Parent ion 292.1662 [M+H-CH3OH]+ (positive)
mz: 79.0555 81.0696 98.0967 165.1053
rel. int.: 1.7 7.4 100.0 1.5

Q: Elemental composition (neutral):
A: C16H25N3O4
Q: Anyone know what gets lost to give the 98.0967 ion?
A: C9H10N2O3
Q: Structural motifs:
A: amide; methoxy
Q: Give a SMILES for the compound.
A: COC1(c2nc(C3(NC(C)=O)CCCCC3)no2)CCOCC1
Q: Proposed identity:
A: N-{1-[5-(4-methoxyoxan-4-yl)-1,2,4-oxadiazol-3-yl]cyclohexyl}acetamide
Q: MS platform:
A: Bruker timsTOF Pro 2
Q: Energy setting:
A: 40 eV
Q: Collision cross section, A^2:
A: 162.9
